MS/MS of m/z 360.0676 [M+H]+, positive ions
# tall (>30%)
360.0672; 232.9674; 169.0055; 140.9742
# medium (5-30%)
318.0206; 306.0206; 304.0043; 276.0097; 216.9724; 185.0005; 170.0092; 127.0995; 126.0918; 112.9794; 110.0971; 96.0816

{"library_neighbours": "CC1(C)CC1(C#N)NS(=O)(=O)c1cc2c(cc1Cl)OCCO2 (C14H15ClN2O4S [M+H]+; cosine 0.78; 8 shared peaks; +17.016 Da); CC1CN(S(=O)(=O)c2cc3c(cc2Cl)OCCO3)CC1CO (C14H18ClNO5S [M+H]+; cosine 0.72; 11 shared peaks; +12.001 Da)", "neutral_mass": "359.0594", "formula": "C15H18ClNO5S", "groups": "sulfonamide; benzene ring; morpholine; aryl chloride", "smiles": "O=S(=O)(c1cc2c(cc1Cl)OCCO2)N1CCOC(C2CC2)C1", "instrument": "Bruker timsTOF Pro 2", "collision_energy": "20/40/60 eV combined", "ccs": "176.1"}
